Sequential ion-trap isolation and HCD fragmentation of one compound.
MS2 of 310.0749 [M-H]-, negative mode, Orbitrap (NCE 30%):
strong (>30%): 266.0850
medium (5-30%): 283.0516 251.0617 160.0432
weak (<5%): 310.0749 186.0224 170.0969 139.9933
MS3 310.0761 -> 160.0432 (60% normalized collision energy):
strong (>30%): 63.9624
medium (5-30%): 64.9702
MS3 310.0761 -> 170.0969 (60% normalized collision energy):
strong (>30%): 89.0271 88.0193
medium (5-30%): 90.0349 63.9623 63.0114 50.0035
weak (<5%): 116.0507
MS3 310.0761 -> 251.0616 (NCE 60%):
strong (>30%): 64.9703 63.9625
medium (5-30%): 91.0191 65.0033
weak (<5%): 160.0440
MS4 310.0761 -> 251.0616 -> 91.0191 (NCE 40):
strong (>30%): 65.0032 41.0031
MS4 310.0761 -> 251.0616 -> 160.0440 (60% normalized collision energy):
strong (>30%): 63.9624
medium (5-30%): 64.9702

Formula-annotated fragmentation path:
C14H16NO5S- -(C8H6O3)-> C6H10NO2S-
C14H16NO5S- -(C2H3O2)-> C12H13NO3S- -(C6H10NO2S)-> C6H3O-
C14H16NO5S- -(C2H3O2)-> C12H13NO3S- -(C6H3O)-> C6H10NO2S-
Elemental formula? C14H17NO5S. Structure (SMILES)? COc1cc(C(=O)O)ccc1S(=O)(=O)NC1CC=CCC1. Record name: 4-[(cyclohex-3-en-1-yl)sulfamoyl]-3-methoxybenzoic acid.
